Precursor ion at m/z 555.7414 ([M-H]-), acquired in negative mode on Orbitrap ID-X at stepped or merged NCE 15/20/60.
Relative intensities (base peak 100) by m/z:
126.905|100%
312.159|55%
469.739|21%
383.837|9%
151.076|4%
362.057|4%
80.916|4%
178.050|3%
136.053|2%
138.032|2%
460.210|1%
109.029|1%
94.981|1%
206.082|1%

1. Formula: C9H6I3NO3
2. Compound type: Benzoic acids and derivatives
3. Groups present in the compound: carboxylic acid; amide; benzene ring
4. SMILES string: CC(=O)Nc1c(I)cc(I)c(C(=O)O)c1I
5. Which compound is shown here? Acetrizoic acid
